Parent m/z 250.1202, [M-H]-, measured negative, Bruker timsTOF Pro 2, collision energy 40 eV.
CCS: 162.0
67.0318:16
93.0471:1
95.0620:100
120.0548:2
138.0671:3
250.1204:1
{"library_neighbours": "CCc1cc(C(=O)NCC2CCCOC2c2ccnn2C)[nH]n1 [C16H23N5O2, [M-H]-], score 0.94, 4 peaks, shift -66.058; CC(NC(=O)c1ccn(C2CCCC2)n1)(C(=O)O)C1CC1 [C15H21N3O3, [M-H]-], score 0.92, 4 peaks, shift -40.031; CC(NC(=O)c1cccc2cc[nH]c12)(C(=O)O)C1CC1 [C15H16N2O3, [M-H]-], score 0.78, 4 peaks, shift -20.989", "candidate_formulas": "C12H17N3O3 (+1.9 ppm), C9H18FN3O4 (-2.6 ppm), C10H22NO4P (-4.7 ppm), C12H17F4N (-8.9 ppm); 9 CHNOPSFCl formulas within 10 ppm", "formula": "C12H17N3O3", "rdbe": "6", "groups": "carboxylic acid, amide, pyrrolidine, pyrazole", "smiles": "c1c(C(=O)N2CCC(C)(C(=O)O)C2)cnn1CC"}
